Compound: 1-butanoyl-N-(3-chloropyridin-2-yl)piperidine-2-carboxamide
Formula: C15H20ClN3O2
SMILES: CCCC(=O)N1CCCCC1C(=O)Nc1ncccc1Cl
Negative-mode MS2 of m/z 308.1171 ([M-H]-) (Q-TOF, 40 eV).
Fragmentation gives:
Strong	91.030	127.006	238.075
Ion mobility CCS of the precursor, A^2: 172.6
